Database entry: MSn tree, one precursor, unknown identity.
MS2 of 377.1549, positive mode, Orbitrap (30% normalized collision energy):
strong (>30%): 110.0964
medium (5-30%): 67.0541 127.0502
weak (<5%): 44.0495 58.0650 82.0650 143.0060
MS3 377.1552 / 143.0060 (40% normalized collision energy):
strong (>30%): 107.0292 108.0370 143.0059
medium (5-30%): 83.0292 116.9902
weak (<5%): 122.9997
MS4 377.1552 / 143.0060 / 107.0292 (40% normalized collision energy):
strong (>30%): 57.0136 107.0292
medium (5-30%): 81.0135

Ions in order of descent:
C19H23ClFN4O+, minus C12H18N4O gives C7H5ClF+, minus ClH gives C7H4F+
adduct	[M+H]+
formula	C19H22ClFN4O
smiles	CN1CC2C(C1)C2CN(Cc1ccc(F)c(Cl)c1)C(=O)c1cn(C)cn1
